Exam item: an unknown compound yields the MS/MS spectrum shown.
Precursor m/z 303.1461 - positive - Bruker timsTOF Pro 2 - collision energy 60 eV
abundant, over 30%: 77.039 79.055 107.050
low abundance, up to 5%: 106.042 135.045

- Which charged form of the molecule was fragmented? [M+H]+
- Neutral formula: C15H18N4O3
- Annotation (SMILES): Nc1nnc(C2CCCN(C(=O)c3ccoc3C3CC3)C2)o1
